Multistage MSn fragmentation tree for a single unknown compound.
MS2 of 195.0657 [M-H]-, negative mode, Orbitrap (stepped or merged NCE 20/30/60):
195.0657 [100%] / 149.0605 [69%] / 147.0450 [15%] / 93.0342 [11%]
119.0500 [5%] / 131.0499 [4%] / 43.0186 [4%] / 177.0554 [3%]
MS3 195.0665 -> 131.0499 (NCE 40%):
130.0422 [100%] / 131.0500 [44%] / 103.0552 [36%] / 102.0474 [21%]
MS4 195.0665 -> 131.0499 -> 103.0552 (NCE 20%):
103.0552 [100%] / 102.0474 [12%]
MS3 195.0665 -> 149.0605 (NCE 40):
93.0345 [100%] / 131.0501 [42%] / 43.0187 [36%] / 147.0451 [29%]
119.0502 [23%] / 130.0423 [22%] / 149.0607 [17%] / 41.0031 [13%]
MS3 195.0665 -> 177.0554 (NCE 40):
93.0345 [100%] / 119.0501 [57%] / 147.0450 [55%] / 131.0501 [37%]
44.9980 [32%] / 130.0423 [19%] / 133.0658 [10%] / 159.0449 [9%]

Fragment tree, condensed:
C10H11O4- -(CH4O3)-> C9H7O- -(CO)-> C8H7-
C10H11O4- -(CH2O2)-> C9H9O2-
C10H11O4- -(H2O)-> C10H9O3-
Elemental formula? C10H12O4. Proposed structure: O=C(O)C(O)CCc1ccc(O)cc1.
